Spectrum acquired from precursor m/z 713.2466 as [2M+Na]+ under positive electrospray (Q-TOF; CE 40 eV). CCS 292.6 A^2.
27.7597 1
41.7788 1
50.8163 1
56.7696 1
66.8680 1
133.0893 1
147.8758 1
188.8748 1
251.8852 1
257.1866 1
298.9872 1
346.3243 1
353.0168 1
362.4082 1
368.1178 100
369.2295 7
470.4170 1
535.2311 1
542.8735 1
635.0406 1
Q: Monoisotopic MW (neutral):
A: 345.1289
Q: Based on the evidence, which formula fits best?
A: C18H17F2N3O2
Q: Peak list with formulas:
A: 368.1178 C18H17F2N3NaO2+
